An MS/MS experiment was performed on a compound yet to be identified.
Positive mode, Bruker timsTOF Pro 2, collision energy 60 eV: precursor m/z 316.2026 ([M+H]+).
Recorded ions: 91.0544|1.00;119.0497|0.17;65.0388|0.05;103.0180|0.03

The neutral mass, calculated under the [M+H]+ assumption, is 316.2026 - 1.0073 = 315.1953 Da.
Elemental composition C18H25N3O2 (+2.1 ppm, RDBE 8), picked from 18 formulas within 10 ppm.
Major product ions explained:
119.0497 C8H7O+, loss of C10H19N3O
91.0544 C7H7+, loss of C11H19N3O2
65.0388 C5H5+, loss of C13H21N3O2
Substructure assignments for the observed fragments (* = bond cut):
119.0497 *C(=O)c1ccccc1C
91.0544 *c1ccccc1C
Our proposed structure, C1CN(C(=O)c2ccccc2C)CC2CN(CC(C)C)C(=O)N12, matches the formula C18H25N3O2.
